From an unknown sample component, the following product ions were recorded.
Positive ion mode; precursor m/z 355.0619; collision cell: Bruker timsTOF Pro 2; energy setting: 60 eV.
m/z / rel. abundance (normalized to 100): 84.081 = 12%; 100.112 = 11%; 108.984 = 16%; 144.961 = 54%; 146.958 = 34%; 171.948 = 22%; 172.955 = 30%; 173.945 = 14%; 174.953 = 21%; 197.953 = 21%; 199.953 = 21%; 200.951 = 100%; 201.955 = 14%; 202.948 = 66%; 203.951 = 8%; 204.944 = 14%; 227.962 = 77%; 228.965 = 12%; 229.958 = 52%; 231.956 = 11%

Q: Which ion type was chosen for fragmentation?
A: [M+H]+
Q: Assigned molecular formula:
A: C16H16Cl2N2O3
Q: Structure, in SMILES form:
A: C=C(C)CN(CC)C(=O)CN1C(=O)c2cc(Cl)c(Cl)cc2C1=O
